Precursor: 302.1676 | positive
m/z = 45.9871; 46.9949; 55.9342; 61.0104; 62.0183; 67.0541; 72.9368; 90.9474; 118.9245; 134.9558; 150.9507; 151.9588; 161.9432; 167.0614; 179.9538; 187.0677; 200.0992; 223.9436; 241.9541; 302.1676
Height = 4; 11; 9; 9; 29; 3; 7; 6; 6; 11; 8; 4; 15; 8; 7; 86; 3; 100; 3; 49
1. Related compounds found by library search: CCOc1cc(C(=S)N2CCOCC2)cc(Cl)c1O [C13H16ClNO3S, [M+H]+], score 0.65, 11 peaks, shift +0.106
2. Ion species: [M+H]+
3. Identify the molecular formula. C14H21F2N3O2
4. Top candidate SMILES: Cc1nn(CC(F)F)c(C)c1C(=O)N(C)C1CCCOC1
5. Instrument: Orbitrap ID-X
6. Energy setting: merged NCE 15/20/45/60
